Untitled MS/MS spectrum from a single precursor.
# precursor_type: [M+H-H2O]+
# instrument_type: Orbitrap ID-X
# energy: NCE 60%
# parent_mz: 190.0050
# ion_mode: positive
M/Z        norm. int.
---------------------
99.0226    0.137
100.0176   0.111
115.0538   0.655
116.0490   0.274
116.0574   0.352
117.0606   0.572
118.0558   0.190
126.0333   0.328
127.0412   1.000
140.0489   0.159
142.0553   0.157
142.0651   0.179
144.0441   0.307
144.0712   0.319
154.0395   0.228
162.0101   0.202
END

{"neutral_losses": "CO (carbon monoxide) to 162.0101", "formula": "C10H6ClNO2", "smiles": "O=C(O)c1ccc(Cl)c2cccnc12", "name": "5-chloroquinoline-8-carboxylic acid"}
